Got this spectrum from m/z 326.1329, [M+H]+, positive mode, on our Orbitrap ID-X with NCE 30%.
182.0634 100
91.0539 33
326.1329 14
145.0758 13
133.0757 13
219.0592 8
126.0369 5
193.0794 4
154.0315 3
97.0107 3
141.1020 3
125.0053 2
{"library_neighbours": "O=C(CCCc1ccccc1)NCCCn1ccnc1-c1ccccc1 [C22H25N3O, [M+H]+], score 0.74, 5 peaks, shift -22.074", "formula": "C18H19N3OS", "rdbe": "11", "smiles": "O=C(Cc1cccs1)NCCCn1ccnc1-c1ccccc1"}
